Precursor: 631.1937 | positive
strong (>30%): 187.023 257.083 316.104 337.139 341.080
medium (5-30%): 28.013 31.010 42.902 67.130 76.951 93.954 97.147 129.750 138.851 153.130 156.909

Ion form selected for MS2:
[2M+H]+
What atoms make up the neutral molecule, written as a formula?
C17H17NO3S
Assigned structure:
COC(=O)C1CCCN1C(=O)c1cc(-c2ccccc2)cs1
Title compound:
methyl 1-(4-phenylthiophene-2-carbonyl)pyrrolidine-2-carboxylate
Instrument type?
Bruker timsTOF Pro 2
Which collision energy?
40 eV
CCS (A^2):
232.4
